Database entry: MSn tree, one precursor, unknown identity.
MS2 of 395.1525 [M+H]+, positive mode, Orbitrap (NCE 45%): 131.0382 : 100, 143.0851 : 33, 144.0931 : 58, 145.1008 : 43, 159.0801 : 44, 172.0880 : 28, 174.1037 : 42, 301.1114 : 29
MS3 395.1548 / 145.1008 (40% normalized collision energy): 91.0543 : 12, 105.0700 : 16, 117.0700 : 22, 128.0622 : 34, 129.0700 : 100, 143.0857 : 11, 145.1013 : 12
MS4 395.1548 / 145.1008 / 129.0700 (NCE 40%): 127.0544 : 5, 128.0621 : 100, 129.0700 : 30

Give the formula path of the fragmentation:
C21H23N4O2S+, minus C10H10N4O2S gives C11H13+, minus CH4 gives C10H9+
FORMULA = C21H22N4O2S
SMILES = Nn1c(COc2ccccc2)nnc1SCC(=O)c1ccc2c(c1)CCCC2
